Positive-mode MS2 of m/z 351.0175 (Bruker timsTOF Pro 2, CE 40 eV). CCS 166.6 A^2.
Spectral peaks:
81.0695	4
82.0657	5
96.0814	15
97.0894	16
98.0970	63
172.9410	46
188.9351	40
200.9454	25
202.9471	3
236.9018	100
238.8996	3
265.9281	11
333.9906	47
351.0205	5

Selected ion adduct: [M+H]+
Q: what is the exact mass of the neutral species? 350.0100
Parent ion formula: C12H17BrFN2O2S+
Formula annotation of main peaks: 333.9906 C12H14BrFNO2S+; 236.9018 C6H3BrFO2S+; 172.9410 C6H3BrF+; 98.0970 C6H12N+; 97.0894 C6H11N+
Can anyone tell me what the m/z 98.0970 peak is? C6H12N+
Determine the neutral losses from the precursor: H3N (ammonia) to 333.9906
Which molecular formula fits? C12H16BrFN2O2S
Note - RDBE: 5
Q: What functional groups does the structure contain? secondary amine; sulfonamide; benzene ring; pyrrolidine; aryl fluoride; aryl bromide
Can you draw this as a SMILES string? N(CCC1CCNC1)S(=O)(=O)c1ccc(F)cc1Br
